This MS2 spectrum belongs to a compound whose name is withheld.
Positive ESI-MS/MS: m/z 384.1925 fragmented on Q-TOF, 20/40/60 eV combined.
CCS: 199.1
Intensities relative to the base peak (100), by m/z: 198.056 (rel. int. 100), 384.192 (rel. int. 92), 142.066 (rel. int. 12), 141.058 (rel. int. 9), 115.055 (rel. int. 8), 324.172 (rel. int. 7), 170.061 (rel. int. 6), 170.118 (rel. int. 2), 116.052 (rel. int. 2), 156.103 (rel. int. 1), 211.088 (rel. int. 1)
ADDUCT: [M+H]+
FORMULA: C21H25N3O4
SMILES: COC(=O)CN1CCCC(CNC(=O)c2ccc(Oc3cccnc3)cc2)C1
